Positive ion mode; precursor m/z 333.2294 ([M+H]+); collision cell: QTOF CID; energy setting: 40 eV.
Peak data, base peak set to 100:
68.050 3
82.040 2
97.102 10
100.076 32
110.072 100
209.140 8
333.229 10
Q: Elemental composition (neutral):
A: C18H28N4O2
Q: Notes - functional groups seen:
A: amide; methoxy; pyrrolidine
Q: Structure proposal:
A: COC1CC(c2nnc3n2CCC3)N(C(=O)C2CCCCCC2)C1
